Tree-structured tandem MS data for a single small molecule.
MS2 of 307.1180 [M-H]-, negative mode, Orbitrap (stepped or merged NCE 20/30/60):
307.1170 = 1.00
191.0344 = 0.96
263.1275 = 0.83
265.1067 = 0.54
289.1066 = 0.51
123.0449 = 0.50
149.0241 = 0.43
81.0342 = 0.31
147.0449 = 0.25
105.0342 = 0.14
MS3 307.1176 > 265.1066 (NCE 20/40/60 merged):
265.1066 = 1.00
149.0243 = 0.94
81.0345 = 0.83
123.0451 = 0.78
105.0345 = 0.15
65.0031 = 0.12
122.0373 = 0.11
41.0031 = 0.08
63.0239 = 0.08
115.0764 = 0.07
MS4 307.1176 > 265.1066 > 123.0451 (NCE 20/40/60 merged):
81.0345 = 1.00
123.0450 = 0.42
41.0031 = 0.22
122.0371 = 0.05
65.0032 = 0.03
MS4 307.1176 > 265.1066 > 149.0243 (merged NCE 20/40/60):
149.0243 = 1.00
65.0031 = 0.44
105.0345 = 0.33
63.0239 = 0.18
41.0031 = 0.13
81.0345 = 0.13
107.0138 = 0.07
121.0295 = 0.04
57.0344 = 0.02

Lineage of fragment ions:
C16H19O6- -(C2H2O)-> C14H17O5-
1. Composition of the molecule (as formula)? C16H20O6
2. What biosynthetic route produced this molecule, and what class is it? Polyketides > Macrolides
3. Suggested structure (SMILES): CC1CCCC(O)CC(=O)c2c(O)cc(O)cc2CC(=O)O1
